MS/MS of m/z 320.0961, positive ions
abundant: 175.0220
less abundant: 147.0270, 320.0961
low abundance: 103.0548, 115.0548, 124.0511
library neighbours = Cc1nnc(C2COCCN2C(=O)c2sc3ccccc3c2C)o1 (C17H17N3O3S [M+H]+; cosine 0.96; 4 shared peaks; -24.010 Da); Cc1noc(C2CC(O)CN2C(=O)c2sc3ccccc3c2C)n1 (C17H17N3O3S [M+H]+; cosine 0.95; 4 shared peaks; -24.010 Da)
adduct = [M+H]+
candidate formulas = C18H19Cl2N (-2.0 ppm), C16H17NO4S (+3.1 ppm), C10H19F2NO6S (-4.0 ppm), C16H18ClN3S (-6.8 ppm), C10H20Cl2FN3O3 (+7.0 ppm); 57 CHNOPSFCl formulas within 10 ppm
formula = C16H17NO4S
fragments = 175.0220 C10H7OS+; 147.0270 C9H7S+
rdbe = 9
smiles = COC(=O)C1(NC(=O)c2sc3ccccc3c2C)CCOC1
name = methyl 3-(3-methyl-1-benzothiophene-2-amido)oxolane-3-carboxylate
instrument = Bruker timsTOF Pro 2
collision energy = stepped 20/40/60 eV
ccs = 170.0
